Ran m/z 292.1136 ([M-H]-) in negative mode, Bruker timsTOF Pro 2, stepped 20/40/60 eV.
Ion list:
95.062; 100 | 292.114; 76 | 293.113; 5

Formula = C14H19N3O2S
Fragments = 95.062 C5H7N2-
Smiles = Cc1cc(C)n(C(C)CNS(=O)(=O)c2ccccc2)n1
Name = N-[2-(3,5-dimethyl-1H-pyrazol-1-yl)propyl]benzenesulfonamide
